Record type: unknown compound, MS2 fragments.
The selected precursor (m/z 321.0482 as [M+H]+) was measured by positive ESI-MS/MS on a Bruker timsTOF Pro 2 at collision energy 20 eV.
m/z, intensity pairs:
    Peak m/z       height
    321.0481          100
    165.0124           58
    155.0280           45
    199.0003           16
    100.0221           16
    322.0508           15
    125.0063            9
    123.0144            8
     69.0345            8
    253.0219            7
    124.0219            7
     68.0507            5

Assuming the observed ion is [M+H]+, M is 321.0482 - 1.0073 = 320.0409 Da.
Of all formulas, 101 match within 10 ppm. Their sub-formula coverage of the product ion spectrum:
C10H13FN4O3S2 -1.2 ppm, 90%
C13H12N4O2S2 +2.4 ppm, 90%
C11H17N2O3PS2 -2.8 ppm, 90%
C12H17ClN2O2S2 -3.4 ppm, 86%
C12H14ClFN2O3S +3.6 ppm, 90%
Rather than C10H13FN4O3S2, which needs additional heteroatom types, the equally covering C13H12N4O2S2 is selected (+2.4 ppm, RDBE 10).
Main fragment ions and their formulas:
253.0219 C9H9N4OS2+, loss of C4H4O
199.0003 C7H7N2OS2+, loss of C6H6N2O
165.0124 C7H5N2OS+, loss of C6H8N2OS
155.0280 C6H7N2OS+, loss of C7H6N2OS
Cleavage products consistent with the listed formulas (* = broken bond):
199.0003 *Sc1nnc(-c2sccc2C)o1
165.0124 *c1nnc(-c2sccc2C)o1
155.0280 *SCc1noc(C2CC2)n1
Note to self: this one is Cc1ccsc1-c1nnc(SCc2noc(C3CC3)n2)o1, C13H12N4O2S2.
